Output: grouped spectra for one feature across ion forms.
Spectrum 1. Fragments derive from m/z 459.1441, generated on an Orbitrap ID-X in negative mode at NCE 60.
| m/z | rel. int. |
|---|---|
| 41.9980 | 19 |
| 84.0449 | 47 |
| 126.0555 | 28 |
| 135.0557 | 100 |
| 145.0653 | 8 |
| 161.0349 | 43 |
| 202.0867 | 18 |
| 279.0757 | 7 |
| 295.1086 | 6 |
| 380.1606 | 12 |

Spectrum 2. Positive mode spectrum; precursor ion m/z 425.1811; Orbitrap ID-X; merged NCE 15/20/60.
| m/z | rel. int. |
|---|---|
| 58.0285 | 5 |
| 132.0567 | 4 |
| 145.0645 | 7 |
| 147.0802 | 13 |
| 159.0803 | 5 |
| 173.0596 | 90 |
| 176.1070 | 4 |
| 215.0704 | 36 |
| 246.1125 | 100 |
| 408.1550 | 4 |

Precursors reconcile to 424.1747 from 459.1441 as [M+Cl]-, 424.1738 from 425.1811 as [M+H]+.
Formula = C22H24N4O5
Fragments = from the [M+Cl]- precursor, 161.0349 C8H5N2O2-; 135.0557 C7H7N2O-; 126.0555 C6H8NO2-; 84.0449 C4H6NO-; 41.9980 CNO-
Smiles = COc1ccc(C2C(C(=O)Nc3cccc(C(=O)NC(N)=O)c3)CCC(=O)N2C)cc1
